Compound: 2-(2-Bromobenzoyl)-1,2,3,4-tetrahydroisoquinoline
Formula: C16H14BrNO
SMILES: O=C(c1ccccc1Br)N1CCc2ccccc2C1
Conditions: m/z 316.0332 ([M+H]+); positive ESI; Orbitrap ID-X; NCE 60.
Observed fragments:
<ions>
<Peak x="91.0544" y="0.02" ion="C7H7+"/>
<Peak x="94.0415" y="0.10"/>
<Peak x="115.0546" y="0.05" ion="C9H7+"/>
<Peak x="117.0703" y="0.05" ion="C9H9+"/>
<Peak x="172.9607" y="0.04"/>
<Peak x="181.9610" y="0.02" ion="C7H5BrN+"/>
<Peak x="182.9451" y="1.00" ion="C7H4BrO+"/>
</ions>
